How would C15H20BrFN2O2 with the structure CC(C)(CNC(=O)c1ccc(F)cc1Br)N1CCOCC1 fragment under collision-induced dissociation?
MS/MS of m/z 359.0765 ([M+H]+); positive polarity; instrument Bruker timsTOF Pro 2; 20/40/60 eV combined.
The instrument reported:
# m/z	relative abundance	assignment
88.076	14	C4H10NO+
172.940	22	C6H3BrF+
200.935	100	C7H3BrFO+
272.008	27	C11H12BrFNO+
359.077	28	C15H21BrFN2O2+
